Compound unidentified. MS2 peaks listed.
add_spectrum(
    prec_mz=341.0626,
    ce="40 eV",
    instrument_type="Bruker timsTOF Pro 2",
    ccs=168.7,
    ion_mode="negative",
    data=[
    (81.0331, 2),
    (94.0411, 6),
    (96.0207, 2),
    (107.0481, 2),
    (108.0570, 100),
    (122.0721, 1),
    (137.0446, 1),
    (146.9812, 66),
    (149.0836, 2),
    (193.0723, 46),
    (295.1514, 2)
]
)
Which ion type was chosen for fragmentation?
[M-H]-
Assign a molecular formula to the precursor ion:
C14H12ClF2N4O2-
Assigned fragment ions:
193.0723 C8H9N4O2-; 146.9812 C6H2ClF2-; 108.0570 C5H6N3-
Proposed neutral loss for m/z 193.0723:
C6H3ClF2
Deduce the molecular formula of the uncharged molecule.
C14H13ClF2N4O2
Index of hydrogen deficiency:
9
Inferred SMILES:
O=C(NCC1CCC(c2ncn[nH]2)O1)c1c(F)ccc(F)c1Cl
